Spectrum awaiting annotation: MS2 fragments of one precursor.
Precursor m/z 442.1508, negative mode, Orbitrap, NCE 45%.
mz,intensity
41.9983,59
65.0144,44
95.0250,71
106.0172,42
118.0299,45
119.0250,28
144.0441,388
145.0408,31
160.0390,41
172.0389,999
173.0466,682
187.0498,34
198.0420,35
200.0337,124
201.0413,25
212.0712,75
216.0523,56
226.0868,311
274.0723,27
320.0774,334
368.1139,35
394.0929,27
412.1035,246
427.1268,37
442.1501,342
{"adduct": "[M-H]-", "neutral_mass": "443.1594", "fragments": "412.1035 C22H14N5O4-; 320.0774 C16H10N5O3-; 226.0868 C14H12NO2-; 200.0337 C9H4N4O2-; 173.0466 C8H5N4O-; 172.0389 C8H4N4O-; 144.0441 C7H4N4-; 95.0250 C4H3N2O-", "diagnostic_ions": "41.9983 = cyanate", "formula": "C24H21N5O4", "smiles": "COc1ccc(C(NC(=O)c2cnc(-c3cccnn3)[nH]c2=O)c2ccc(OC)cc2)cc1"}
